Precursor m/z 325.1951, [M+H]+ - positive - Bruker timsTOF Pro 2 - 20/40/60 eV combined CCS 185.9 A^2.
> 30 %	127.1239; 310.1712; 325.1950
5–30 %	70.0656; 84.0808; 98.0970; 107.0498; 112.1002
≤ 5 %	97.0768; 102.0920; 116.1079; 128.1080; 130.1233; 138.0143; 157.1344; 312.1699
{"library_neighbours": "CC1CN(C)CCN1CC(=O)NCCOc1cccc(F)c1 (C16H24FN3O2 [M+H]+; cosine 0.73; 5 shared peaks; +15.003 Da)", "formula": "C17H28N2O2S", "smiles": "COCCN1C(C)CN(Cc2ccc(S(C)=O)cc2)CC1C", "name": "4-[(4-methanesulfinylphenyl)methyl]-1-(2-methoxyethyl)-2,6-dimethylpiperazine"}
